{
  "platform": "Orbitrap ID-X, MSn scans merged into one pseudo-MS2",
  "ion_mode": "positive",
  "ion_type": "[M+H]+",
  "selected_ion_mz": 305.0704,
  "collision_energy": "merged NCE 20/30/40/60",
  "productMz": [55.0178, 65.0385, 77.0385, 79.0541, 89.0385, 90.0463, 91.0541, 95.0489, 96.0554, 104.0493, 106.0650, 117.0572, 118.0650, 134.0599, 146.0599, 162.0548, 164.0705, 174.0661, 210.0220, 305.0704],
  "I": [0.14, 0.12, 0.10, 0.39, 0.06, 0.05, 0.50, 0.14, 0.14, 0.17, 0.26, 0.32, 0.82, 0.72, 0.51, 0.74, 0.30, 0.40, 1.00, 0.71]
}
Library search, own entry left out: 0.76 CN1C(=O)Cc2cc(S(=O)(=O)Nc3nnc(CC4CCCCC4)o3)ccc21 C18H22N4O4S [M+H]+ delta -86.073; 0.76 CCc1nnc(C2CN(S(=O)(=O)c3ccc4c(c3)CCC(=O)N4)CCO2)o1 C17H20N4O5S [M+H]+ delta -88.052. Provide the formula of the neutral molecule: C13H12N4O3S. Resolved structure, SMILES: O=C1CCc2cc(S(=O)(=O)Nc3cccnn3)ccc2N1.
